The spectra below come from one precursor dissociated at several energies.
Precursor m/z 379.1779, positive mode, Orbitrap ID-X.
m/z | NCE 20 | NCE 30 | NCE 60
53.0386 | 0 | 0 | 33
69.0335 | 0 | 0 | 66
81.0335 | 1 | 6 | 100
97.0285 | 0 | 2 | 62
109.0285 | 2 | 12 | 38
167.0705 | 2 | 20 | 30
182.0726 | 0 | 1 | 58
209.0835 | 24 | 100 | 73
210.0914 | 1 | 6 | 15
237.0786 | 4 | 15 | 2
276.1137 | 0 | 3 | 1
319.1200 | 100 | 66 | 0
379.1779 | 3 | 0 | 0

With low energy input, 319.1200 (C15H16FN4O3+) is the prominent product ion; with high energy input, 81.0335 (C5H5O+) is.
Which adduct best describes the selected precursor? [M+H]+
Product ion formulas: 319.1200 C15H16FN4O3+, 237.0786 C10H10FN4O2+, 209.0835 C9H10FN4O+, 182.0726 C8H9FN3O+, 167.0705 C9H11O3+, 109.0285 C6H5O2+, 97.0285 C5H5O2+, 81.0335 C5H5O+
Chemical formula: C18H23FN4O4
Known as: 5-fluoro-6-methyl-2-(4-{5-[(propan-2-yloxy)methyl]furan-2-carbonyl}piperazin-1-yl)-3,4-dihydropyrimidin-4-one
SMILES: c1(N2CCN(C(=O)c3ccc(COC(C)C)o3)CC2)nc(C)c(F)c(=O)[nH]1
